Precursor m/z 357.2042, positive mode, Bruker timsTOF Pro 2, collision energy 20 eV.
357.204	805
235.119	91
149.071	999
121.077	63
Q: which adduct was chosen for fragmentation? [M+H]+. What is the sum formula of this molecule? C18H24N6O2. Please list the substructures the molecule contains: amide, pyrrolidine, pyrazole, pyrimidine. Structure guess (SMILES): CN(C)c1nc(O)cc(C2CCN(C(=O)c3cnn(C)c3C3CC3)C2)n1.
